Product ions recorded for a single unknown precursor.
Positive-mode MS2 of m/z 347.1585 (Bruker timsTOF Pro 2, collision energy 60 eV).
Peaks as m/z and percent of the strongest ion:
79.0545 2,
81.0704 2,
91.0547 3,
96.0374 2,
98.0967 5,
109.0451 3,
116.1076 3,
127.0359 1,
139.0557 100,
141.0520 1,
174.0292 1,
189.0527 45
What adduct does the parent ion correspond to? [M+H]+
What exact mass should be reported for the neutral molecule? 346.1504
Formula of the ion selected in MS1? C16H22F3N2O3+
Annotated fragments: 189.0527 C9H8F3O+, 116.1076 C6H14NO+, 98.0967 C6H12N+
Interpret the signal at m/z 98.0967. C6H12N+
Anyone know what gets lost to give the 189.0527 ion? C7H14N2O2
Fingerprint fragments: 91.0547 = benzyl/tropylium
Predicted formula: C16H21F3N2O3
IHD? 6
functional_groups: alcohol, methoxy, urea, benzene ring, piperidine, trifluoromethyl
Assigned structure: COc1ccc(C(NC(=O)N2CCCC(CO)C2)C(F)(F)F)cc1
